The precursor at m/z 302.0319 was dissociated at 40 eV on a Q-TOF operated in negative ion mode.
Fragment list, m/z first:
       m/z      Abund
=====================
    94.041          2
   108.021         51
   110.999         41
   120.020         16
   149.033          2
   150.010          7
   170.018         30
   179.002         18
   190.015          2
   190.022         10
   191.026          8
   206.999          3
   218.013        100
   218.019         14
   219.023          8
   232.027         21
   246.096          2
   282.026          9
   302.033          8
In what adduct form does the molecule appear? [M-H]-. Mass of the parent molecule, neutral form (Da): 303.0386. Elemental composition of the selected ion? C12H8ClF3N3O-. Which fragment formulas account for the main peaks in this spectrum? 282.026 C12H7ClF2N3O-; 232.027 C11H7ClN3O-; 218.013 C10H5ClN3O-; 120.020 C5H2N3O-; 108.021 C4H2N3O-. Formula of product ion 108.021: C4H2N3O-. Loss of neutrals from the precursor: FH (hydrogen fluoride) to 282.026. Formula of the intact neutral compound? C12H9ClF3N3O. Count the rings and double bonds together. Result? 8. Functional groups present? amide; benzene ring; pyrazole; trifluoromethyl; aryl chloride. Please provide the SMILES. O=C(Nc1ccn(CC(F)(F)F)n1)c1ccc(Cl)cc1.
